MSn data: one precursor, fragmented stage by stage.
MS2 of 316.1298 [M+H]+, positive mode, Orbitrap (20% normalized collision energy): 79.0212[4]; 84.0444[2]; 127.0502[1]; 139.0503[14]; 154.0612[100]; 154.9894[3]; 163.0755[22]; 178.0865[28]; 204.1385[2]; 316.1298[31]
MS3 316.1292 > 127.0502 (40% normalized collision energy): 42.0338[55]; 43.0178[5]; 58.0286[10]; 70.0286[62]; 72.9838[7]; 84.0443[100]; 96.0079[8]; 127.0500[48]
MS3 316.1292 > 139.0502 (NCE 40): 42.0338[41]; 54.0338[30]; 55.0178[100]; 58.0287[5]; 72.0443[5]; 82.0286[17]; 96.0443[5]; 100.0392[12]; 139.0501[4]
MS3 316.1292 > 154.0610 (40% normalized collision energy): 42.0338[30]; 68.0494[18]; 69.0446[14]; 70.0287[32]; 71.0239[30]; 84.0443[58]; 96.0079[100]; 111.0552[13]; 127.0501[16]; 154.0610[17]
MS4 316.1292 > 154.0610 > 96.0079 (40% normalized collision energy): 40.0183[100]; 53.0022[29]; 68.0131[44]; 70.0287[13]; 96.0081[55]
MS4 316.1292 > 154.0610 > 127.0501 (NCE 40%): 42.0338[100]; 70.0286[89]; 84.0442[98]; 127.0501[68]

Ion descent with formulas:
C16H18N3O4+ -(C10H11NO2)-> C6H7N2O2+
C16H18N3O4+ -(C10H10O2)-> C6H8N3O2+ -(C2H6N2)-> C4H2NO2+
C16H18N3O4+ -(C10H10O2)-> C6H8N3O2+ -(CHN)-> C5H7N2O2+
{"formula": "C16H17N3O4", "smiles": "COc1ccc2c(c1)C(NC(=O)c1cnc(OC)nc1)CCO2"}
